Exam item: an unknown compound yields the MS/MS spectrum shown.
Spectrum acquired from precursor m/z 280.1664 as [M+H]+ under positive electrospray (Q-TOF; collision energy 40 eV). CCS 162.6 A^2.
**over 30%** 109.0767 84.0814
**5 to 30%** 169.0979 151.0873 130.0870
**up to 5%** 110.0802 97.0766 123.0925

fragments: 151.0873 C8H11N2O+; 130.0870 C6H12NO2+; 109.0767 C6H9N2+; 84.0814 C5H10N+
formula: C14H21N3O3
name: 1-[3-(1,3-dimethyl-1H-pyrazol-4-yl)propanoyl]piperidine-2-carboxylic acid
smiles: Cc1nn(C)cc1CCC(=O)N1CCCCC1C(=O)O
